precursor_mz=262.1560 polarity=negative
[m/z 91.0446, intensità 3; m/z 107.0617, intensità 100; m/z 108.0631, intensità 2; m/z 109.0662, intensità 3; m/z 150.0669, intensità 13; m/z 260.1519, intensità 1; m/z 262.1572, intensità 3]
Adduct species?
[M-H]-
MolecularFormula:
C14H21N3O2
Formula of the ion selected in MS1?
C14H20N3O2-
Product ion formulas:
150.0669 C7H8N3O-, 107.0617 C6H7N2-, 91.0446 C6H5N-
Please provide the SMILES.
NCc1cc(C(=O)NC2CCCCC2CO)ccn1
Which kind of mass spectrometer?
Bruker timsTOF Pro 2
Collision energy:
40 eV
Collision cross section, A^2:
167.3
